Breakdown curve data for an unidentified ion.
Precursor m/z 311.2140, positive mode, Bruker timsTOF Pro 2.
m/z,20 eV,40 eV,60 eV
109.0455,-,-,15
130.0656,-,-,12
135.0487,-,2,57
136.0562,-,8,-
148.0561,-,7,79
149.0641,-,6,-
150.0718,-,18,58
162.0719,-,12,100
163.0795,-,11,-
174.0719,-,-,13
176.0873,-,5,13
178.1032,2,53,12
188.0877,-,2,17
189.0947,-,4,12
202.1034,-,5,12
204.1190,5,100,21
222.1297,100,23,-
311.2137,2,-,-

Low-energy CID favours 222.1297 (C13H17FNO+), whereas high-energy CID favours 162.0719 (C10H9FN+).
ADDUCT: [M+H]+
FRAGMENTS: 222.1297 C13H17FNO+, 204.1190 C13H15FN+, 202.1034 C13H13FN+, 189.0947 C12H12FN+, 188.0877 C12H11FN+, 178.1032 C11H13FN+, 176.0873 C11H11FN+, 174.0719 C11H9FN+
FORMULA: C17H27FN2O2
SMILES: CCC(CO)NC(C)c1cc(F)ccc1N1CCC(O)CC1
